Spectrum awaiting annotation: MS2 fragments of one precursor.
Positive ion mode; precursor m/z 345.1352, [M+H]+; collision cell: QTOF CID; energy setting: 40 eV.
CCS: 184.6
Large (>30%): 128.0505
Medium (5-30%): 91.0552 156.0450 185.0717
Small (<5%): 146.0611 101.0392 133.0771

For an [M+H]+ ion, the uncharged species has mass 345.1352 - 1.0073 = 344.1279 Da.
Of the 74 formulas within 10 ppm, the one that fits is C20H16N4O2 (+1.7 ppm, RDBE 15).
Fragment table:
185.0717 C11H9N2O+, loss of C9H8N2O
156.0450 C10H6NO+, loss of C10H11N3O
128.0505 C9H6N+, loss of C11H11N3O2
91.0552 C7H7+, loss of C13H10N4O2; benzyl/tropylium
Correct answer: O=C(NCc1nc(Cc2ccccc2)no1)c1ccc2ccccc2n1 with formula C20H16N4O2
